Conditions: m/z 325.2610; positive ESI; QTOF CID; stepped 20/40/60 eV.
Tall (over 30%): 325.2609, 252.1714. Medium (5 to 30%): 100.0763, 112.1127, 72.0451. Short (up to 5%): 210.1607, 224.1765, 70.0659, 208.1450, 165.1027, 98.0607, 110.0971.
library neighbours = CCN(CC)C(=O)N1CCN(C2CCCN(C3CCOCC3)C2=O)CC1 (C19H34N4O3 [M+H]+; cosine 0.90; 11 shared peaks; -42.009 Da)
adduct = [M+H]+
formula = C17H32N4O2
precursor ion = C17H33N4O2+
groups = lactam, tertiary amine, urea, piperazine
smiles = CCN(CC)C(=O)N1CCN(C2CCCN(C(C)C)C2=O)CC1
